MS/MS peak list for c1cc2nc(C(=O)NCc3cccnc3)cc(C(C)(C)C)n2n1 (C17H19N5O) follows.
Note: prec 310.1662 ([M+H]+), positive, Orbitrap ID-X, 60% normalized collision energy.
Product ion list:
m/z = 92.049; ab = 100; assignment = C6H6N+
m/z = 192.113; ab = 24
m/z = 135.055; ab = 23; assignment = C7H7N2O+
m/z = 65.038; ab = 14
m/z = 57.070; ab = 12; assignment = C4H9+
m/z = 81.069; ab = 6
m/z = 161.095; ab = 6; assignment = C9H11N3+
m/z = 110.060; ab = 5
m/z = 174.103; ab = 3; assignment = C10H12N3+
m/z = 79.054; ab = 3
m/z = 93.057; ab = 2; assignment = C6H7N+
m/z = 84.055; ab = 2
